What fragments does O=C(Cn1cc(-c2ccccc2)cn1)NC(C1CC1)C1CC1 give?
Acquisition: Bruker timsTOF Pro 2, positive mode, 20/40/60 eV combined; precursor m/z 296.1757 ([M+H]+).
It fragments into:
67.054 (36), 77.038 (10), 91.054 (9), 93.070 (20), 95.086 (100), 103.055 (7), 130.065 (6), 157.077 (20), 202.099 (8), 296.176 (39)
